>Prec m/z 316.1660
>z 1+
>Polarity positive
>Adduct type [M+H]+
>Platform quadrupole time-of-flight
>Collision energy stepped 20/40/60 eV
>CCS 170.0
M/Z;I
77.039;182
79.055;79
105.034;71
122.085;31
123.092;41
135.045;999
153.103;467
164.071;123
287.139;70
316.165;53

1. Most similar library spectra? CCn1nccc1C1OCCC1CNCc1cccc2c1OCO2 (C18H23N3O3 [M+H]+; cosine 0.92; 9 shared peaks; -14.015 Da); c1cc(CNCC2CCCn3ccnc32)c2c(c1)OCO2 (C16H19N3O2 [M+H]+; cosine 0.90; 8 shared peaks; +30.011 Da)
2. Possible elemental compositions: C10H27ClN5O2P (-1.2 ppm), C17H21N3O3 (+1.4 ppm), C17H24ClF2N (+6.9 ppm); 34 CHNOPSFCl formulas within 10 ppm
3. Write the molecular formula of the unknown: C17H21N3O3
4. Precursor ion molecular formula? C17H22N3O3+
5. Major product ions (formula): 287.139 C16H19N2O3+; 164.071 C9H10NO2+; 153.103 C8H13N2O+; 135.045 C8H7O2+; 123.092 C7H11N2+; 105.034 C7H5O+; 79.055 C6H7+; 77.039 C6H5+
6. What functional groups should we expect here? secondary amine; benzene ring; pyrazole
7. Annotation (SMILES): Cn1nccc1C1OCCC1CNCc1cccc2c1OCO2
